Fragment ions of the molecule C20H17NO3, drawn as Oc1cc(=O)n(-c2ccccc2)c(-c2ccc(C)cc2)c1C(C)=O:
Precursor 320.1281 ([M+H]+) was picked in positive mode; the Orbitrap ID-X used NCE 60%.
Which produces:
  Ion m/z    height       ion
-----------------------------
  67.0176         8
  68.9969         4
  95.0489         3
 118.0649       100
 119.0489         3
 120.0442         2
 132.0805         2
 142.0649         3   C10H8N+
 144.0805         3  C10H10N+
 158.0597         3  C10H8NO+
 160.0754        69 C10H10NO+
 162.0548         3
 172.0756         3 C11H10NO+
 186.0548        13 C11H8NO2+
 200.0703         5 C12H10NO2+
 204.0654         6
 228.0654        20 C13H10NO3+
